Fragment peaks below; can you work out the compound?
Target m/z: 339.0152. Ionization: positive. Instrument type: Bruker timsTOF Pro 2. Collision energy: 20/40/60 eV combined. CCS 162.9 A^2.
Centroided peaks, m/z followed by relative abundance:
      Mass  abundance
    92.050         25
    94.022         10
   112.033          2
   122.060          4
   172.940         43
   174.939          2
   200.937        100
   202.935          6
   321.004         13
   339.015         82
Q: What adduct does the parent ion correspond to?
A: [M+H]+
Q: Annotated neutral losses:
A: H2O (water) to 321.004
Q: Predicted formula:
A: C14H12BrFN2O2
Q: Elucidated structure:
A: COc1ccc(C)nc1NC(=O)c1cc(F)ccc1Br
